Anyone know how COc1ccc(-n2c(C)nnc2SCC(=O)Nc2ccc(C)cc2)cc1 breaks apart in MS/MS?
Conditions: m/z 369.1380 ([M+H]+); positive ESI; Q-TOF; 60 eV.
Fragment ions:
large: [69.0449, 91.0543 [C7H7+], 118.0655 [C8H8N+], 120.0808 [C8H10N+], 147.0647, 148.0761 [C9H10NO+], 150.0010, 165.0248]
Collision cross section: 192.5
